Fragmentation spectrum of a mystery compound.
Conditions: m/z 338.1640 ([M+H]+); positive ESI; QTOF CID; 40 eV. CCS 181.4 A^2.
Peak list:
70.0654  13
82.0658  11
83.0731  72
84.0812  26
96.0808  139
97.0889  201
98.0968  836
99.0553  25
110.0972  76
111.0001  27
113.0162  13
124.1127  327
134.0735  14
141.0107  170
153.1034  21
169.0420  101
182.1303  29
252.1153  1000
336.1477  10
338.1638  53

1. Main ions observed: 252.1153 C14H19ClNO+, 124.1127 C8H14N+, 98.0968 C6H12N+
2. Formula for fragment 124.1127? C8H14N+
3. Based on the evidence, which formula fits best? C17H24ClN3O2
4. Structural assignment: C1CCN(CCCOc2cccc(Cl)c2)CC1N1CCNC1=O
